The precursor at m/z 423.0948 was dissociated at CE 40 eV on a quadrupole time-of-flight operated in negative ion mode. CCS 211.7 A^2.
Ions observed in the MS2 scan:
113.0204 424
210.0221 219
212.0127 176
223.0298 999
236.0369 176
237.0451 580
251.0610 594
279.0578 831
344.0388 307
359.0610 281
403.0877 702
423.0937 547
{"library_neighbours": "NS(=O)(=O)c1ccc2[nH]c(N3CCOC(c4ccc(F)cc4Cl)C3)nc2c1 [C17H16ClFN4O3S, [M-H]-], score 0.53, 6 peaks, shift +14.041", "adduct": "[M-H]-", "candidate_formulas": "C18H18F2N4O4S (+0.9 ppm), C29H16N2S (-3.2 ppm), C21H23ClFO4P (+3.4 ppm), C12H27Cl2FN6OS2 (-6.6 ppm); 268 CHNOPSFCl formulas within 10 ppm", "formula": "C18H18F2N4O4S", "precursor_ion": "C18H17F2N4O4S-", "groups": "methoxy; sulfonamide; benzene ring; morpholine; imidazole; aryl fluoride", "smiles": "COc1cc(F)cc(F)c1C1CN(c2nc3cc(S(N)(=O)=O)ccc3[nH]2)CCO1"}
